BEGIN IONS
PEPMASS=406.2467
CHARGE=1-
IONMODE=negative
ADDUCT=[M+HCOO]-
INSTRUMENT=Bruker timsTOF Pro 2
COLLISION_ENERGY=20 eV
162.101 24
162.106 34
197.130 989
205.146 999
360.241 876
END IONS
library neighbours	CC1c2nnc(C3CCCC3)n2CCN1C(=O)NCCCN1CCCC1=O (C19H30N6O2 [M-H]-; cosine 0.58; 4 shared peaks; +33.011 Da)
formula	C19H31N5O2
rdbe	7
smiles	CCC(C)C(NC(C)=O)C(=O)N1CCn2c(C3CCCC3)nnc2C1C
